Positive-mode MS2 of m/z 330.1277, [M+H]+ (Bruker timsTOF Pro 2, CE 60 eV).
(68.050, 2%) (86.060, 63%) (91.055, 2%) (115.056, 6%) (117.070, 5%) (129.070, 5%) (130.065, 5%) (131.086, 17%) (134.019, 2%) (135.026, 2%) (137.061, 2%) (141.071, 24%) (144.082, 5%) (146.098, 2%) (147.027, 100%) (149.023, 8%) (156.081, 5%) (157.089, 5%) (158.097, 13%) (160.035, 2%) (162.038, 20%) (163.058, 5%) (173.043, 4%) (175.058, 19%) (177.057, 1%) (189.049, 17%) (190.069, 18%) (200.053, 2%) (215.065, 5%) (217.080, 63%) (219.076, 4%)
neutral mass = 329.1198
formula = C17H19N3O2S
fragments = 217.080 C12H13N2S+, 189.049 C10H9N2S+, 117.070 C9H9+, 115.056 C9H7+, 86.060 C4H8NO+
smiles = C1(C(=O)Nc2nc(-c3ccc4c(c3)CCC4)cs2)COCCN1
name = N-[4-(2,3-dihydro-1H-inden-5-yl)-1,3-thiazol-2-yl]morpholine-3-carboxamide
